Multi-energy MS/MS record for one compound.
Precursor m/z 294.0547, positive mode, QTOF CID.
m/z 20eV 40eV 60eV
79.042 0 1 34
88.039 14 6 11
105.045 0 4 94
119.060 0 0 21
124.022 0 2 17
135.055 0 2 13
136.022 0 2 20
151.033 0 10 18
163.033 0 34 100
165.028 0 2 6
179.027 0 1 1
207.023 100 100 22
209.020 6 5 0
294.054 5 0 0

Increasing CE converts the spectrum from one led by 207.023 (C9H7N2O2S+) to one led by 163.033 (C8H7N2S+).
Question: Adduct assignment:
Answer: [M+H]+
Question: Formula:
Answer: C12H11N3O4S
Question: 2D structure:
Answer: NC(=O)OCCOC(=O)c1cnc(-c2ccncc2)s1
